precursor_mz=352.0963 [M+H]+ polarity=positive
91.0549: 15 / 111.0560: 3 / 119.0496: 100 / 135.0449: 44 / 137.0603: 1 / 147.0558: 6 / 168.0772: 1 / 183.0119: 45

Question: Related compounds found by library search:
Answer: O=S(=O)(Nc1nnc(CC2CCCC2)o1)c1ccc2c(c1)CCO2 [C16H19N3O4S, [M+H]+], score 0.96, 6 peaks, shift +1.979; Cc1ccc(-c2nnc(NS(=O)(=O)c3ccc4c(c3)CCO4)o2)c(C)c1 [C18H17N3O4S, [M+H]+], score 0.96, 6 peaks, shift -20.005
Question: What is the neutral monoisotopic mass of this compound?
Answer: 351.0889
Question: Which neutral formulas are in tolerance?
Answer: C15H17N3O5S (+0.4 ppm), C18H16F3NOS (-4.1 ppm), C11H16F2N5O4P (-5.1 ppm), C11H10F5N7O (+6.6 ppm), C19H17N3S2 (+7.5 ppm); 102 CHNOPSFCl formulas within 10 ppm
Question: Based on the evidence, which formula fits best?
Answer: C15H17N3O5S
Question: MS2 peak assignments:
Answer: 183.0119 C8H7O3S+; 119.0496 C8H7O+; 91.0549 C7H7+
Question: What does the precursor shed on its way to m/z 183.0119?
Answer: C7H11N3O2
Question: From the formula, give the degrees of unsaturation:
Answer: 9
Question: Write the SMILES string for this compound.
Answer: C1CN(S(=O)(=O)c2ccc3c(c2)CCO3)CC(c2nnc(C)o2)O1
Question: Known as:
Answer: 4-(2,3-dihydro-1-benzofuran-5-sulfonyl)-2-(5-methyl-1,3,4-oxadiazol-2-yl)morpholine
Question: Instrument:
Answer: Bruker timsTOF Pro 2
Question: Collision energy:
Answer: 40 eV
Question: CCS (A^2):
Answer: 177.0
